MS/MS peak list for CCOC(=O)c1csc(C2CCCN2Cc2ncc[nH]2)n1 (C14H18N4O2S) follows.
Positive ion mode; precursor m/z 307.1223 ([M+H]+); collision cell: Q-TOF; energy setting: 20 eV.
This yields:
m/z,I(rel),Annotation
70.066,0.13,C4H8N+
150.103,1.00,C8H12N3+
158.028,0.16,C6H8NO2S+
227.086,0.92,C10H15N2O2S+
239.086,0.03,C11H15N2O2S+
307.123,0.34,C14H19N4O2S+
CCS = 168.7
